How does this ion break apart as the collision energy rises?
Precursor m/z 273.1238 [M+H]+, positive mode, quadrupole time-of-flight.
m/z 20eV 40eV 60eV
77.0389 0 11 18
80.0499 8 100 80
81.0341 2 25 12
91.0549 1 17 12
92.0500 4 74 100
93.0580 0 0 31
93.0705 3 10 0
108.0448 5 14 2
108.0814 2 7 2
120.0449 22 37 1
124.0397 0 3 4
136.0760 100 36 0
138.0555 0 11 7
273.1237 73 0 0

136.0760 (C8H10NO+) dominates at low energy and 92.0500 (C6H6N+) at high energy.
{"formula": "C15H16N2O3", "smiles": "CCOc1cccc(COC(=O)c2cncc(C)c2)n1"}
